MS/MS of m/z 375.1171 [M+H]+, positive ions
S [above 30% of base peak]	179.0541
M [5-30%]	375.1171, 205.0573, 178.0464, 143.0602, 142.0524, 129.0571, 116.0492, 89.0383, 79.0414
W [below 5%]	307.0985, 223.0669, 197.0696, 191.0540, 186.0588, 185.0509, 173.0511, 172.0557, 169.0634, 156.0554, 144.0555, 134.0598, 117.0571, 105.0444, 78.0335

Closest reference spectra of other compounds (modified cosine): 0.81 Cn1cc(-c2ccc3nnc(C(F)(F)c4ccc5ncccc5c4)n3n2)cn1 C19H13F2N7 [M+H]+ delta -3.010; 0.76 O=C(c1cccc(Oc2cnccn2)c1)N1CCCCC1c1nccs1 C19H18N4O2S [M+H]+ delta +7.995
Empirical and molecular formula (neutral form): C20H12F2N6
Q: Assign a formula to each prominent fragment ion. 179.0541 C10H7F2N+, 178.0464 C10H6F2N+, 78.0335 C5H4N+
Candidate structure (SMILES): c1(C(F)(F)c2nnc3ccc(-c4ccncc4)nn23)ccc2ncccc2c1
Which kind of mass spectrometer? Orbitrap ID-X
Collision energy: NCE 60
